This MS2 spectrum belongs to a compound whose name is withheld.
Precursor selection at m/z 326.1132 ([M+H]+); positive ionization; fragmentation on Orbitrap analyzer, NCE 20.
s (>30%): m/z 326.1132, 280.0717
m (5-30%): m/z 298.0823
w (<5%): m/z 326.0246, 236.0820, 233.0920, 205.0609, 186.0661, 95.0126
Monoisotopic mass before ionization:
325.1063
Identify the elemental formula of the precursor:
C17H16N3O4+
Fragment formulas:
298.0823 C15H12N3O4+; 280.0717 C15H10N3O3+
Any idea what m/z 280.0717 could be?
C15H10N3O3+
Determine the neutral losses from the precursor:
C2H4 (ethylene) to 298.0823, C2H6O (ethanol) to 280.0717
Candidate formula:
C17H15N3O4
Calculate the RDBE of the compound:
12
Identify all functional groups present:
ester, amide, benzene ring, furan, pyrazole
Structure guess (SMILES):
CCOC(=O)c1cnn(-c2ccccc2)c1NC(=O)c1ccco1
